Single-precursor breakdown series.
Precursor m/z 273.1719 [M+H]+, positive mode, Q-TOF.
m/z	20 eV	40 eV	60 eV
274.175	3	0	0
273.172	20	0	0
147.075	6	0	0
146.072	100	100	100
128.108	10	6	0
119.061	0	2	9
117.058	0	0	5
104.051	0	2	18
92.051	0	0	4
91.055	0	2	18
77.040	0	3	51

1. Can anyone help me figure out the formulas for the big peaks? 146.072 C8H8N3+; 128.108 C7H14NO+; 77.040 C6H5+
2. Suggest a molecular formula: C15H20N4O
3. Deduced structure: c1ccccc1-n1cnnc1CNC1COCC1(C)C
